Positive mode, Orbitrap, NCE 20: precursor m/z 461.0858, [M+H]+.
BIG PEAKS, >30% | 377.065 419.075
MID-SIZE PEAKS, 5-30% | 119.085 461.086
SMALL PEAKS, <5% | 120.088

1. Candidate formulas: C26H15ClF2N2O2 (-1.1 ppm), C16H26FO8PS2 (-1.2 ppm), C25H16O9 (-2.0 ppm), C13H20Cl2F2N8O2S (+2.2 ppm); 212 CHNOPSFCl formulas within 5 ppm
2. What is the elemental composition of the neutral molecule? C25H16O9
3. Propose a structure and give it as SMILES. CC(=O)Oc1ccc2c(c1)Oc1cc(OC(C)=O)ccc1C21OC(=O)c2cc(C(=O)O)ccc21
4. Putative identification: 5-Carboxyfluorescein diacetate
